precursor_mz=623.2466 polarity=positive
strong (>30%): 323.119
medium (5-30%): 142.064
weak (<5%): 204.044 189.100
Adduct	[2M+Na]+
Formula	C14H18F2N2O3
Name	4-fluoro-N-[2-(3-fluorophenoxy)ethyl]-2-(hydroxymethyl)pyrrolidine-1-carboxamide
Smiles	O=C(NCCOc1cccc(F)c1)N1CC(F)CC1CO
Instrument	Bruker timsTOF Pro 2
Collision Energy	60 eV
Ccs	225.7
